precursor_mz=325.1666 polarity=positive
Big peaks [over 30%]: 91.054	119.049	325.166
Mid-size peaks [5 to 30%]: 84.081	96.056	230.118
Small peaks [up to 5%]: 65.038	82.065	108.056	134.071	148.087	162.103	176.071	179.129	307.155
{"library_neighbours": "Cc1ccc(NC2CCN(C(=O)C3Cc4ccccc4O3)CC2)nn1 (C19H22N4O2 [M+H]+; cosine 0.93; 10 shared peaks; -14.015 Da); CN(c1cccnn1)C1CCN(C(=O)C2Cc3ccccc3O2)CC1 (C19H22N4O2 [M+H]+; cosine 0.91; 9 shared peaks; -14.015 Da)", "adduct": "[M+H]+", "formula": "C18H20N4O2", "fragments": "230.118 C14H16NO2+, 179.129 C9H15N4+, 119.049 C8H7O+, 96.056 C4H6N3+, 91.054 C7H7+, 84.081 C5H10N+", "smiles": "O=C(C1Cc2ccccc2O1)N1CCC(Nc2cccnn2)CC1", "instrument": "Bruker timsTOF Pro 2", "collision_energy": "20/40/60 eV combined", "ccs": "167.2"}
